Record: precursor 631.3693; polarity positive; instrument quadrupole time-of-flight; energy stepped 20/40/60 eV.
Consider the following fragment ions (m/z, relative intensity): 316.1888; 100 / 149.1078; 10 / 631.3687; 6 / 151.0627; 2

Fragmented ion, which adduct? [2M+H]+
Q: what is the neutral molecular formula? C15H21N7O
Precursor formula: C30H43N14O2+
Interpreted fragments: 316.1888 C15H22N7O+; 149.1078 C9H13N2+
Structure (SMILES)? CC1(C)Cc2[nH]ncc2CN(C(=O)c2nc3n(n2)CCCN3)C1
